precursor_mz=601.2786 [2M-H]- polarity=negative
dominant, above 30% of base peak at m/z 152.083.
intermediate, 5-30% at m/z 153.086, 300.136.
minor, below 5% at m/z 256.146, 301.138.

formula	C16H19N3O3
fragments	300.136 C16H18N3O3-, 152.083 C7H10N3O-
groups	carboxylic acid, amide, benzene ring, pyrazole
smiles	CCn1nc(C)cc1C(=O)NCc1ccc(CC(=O)O)cc1
instrument	Bruker timsTOF Pro 2
collision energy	20/40/60 eV combined
ccs	243.5
